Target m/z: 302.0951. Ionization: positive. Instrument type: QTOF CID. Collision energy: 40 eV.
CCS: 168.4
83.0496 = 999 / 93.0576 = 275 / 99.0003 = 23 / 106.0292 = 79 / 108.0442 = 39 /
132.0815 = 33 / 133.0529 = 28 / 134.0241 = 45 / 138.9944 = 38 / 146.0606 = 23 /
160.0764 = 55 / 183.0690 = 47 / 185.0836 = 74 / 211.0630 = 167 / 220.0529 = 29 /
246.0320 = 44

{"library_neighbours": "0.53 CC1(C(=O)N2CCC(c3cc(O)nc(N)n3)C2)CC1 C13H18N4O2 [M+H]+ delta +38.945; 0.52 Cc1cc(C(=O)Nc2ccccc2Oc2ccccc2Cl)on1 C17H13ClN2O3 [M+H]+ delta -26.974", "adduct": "[M+H]+", "neutral_mass": "301.0870", "candidate_formulas": "C12H13F2N3O4 (+1.4 ppm), C17H16ClNO2 (+2.9 ppm), C8H12FN9OS (+2.9 ppm); 44 CHNOPSFCl formulas within 10 ppm", "formula": "C17H16ClNO2", "fragments": "211.0630 C13H9NO2+, 93.0576 C6H7N+, 83.0496 C5H7O+", "groups": "amide, benzene ring, aryl chloride", "smiles": "CC1CC1C(=O)Nc1ccccc1Oc1ccccc1Cl"}
